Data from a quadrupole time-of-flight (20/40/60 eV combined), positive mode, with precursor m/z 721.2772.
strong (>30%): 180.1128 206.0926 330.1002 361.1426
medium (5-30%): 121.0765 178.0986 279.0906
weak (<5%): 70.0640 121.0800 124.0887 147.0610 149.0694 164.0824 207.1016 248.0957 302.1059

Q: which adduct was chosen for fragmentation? [2M+H]+
Deduce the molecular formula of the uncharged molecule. C18H21ClN4O2
What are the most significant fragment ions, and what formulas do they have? 361.1426 C18H22ClN4O2+; 206.0926 C10H12N3O2+; 180.1128 C9H14N3O+
Proposed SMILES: CN1C(=O)CC(C(=O)NCCc2cccc(Cl)c2)C1c1cnn(C)c1
